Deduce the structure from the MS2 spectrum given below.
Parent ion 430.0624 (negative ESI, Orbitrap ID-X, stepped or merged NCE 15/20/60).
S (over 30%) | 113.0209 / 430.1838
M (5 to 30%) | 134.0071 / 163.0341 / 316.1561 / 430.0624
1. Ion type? [M+Cl]-
2. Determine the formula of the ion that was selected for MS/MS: C18H16ClF3N3O2S-
3. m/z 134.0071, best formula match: C7H4NS-
4. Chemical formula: C18H16F3N3O2S
5. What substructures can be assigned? amide, benzene ring, thiazole, trifluoromethyl
6. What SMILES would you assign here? CN(CC(=O)NCc1ccc(OC(F)(F)F)cc1)c1nc2ccccc2s1
